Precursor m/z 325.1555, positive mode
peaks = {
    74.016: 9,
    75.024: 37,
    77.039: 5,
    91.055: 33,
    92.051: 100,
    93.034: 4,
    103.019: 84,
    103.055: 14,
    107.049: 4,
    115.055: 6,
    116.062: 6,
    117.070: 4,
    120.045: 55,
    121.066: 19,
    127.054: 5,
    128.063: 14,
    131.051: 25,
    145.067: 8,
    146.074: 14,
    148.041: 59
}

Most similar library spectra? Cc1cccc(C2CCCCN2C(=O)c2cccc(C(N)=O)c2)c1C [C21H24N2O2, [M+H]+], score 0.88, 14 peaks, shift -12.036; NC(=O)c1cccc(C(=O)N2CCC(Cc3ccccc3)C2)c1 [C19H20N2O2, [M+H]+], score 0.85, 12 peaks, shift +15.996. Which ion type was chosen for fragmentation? [M+H]+. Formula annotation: C19H20N2O3. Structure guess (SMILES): COc1ccccc1C1CCCN1C(=O)c1cccc(C(N)=O)c1. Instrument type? Bruker timsTOF Pro 2. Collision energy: 60 eV. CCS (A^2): 248.2.
